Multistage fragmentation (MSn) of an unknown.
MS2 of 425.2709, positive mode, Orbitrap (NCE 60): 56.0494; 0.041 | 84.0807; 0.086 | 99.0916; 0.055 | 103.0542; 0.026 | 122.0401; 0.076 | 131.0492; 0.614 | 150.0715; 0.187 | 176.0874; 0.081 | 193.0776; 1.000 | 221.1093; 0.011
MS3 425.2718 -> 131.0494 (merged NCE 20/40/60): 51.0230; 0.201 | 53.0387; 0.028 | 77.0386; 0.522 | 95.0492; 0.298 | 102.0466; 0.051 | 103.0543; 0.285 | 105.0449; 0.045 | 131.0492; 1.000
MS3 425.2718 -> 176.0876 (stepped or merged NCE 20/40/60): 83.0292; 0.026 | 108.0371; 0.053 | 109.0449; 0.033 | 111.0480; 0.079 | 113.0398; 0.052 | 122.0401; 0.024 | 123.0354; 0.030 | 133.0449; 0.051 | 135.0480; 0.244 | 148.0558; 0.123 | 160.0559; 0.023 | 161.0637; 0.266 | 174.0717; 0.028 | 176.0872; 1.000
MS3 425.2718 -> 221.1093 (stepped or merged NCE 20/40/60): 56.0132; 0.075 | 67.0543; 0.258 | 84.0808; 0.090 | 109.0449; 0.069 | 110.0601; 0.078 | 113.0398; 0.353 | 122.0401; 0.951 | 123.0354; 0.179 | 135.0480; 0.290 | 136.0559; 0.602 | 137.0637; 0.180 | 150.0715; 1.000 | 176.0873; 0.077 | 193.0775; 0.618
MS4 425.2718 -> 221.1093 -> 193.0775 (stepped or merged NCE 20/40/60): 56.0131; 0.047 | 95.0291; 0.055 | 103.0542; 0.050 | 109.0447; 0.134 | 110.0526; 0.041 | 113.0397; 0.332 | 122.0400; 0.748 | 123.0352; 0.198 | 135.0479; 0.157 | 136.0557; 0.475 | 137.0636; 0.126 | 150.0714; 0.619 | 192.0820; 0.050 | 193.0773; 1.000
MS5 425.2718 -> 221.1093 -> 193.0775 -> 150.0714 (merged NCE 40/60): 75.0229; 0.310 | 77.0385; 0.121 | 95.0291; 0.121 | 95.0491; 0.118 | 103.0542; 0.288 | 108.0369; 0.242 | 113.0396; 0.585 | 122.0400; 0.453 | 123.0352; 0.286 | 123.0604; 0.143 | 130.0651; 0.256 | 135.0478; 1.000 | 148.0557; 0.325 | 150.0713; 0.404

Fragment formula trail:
C25H34FN4O+ -(C16H27FN4)-> C9H7O+
C25H34FN4O+ -(C14H23N3O)-> C11H11FN+
C25H34FN4O+ -(C13H20N2)-> C12H14FN2O+ -(C2H4)-> C10H10FN2O+ -(CHNO)-> C9H9FN+
{"adduct": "[M+H]+", "formula": "C25H33FN4O", "smiles": "CC1CN(Cc2ccc(CC(=O)N3CCC(Nc4cccc(F)c4)CC3)cc2)CCN1", "name": "Camicinal"}
